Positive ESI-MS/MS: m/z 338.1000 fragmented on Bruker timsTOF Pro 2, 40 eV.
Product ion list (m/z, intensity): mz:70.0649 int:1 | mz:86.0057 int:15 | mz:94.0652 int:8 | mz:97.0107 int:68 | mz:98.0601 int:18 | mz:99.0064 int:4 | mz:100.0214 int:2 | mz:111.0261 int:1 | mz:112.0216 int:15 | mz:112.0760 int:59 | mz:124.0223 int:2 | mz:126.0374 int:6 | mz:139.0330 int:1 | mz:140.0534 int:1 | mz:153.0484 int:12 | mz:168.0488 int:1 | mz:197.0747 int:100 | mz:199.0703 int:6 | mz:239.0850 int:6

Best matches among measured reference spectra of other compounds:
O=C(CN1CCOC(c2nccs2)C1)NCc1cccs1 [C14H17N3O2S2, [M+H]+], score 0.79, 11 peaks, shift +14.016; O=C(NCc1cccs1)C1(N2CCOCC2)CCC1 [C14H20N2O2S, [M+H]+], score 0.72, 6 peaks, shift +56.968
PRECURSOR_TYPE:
[M+H]+
Theoretical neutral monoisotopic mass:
337.0919
Molecular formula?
C15H19N3O2S2
Which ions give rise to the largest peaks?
197.0747 C9H13N2OS+; 112.0760 C6H10NO+; 97.0107 C5H5S+
What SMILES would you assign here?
C(C)(C(=O)NCc1cccs1)N1CCOC(c2nccs2)C1
Identified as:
2-[2-(1,3-thiazol-2-yl)morpholin-4-yl]-N-[(thiophen-2-yl)methyl]propanamide
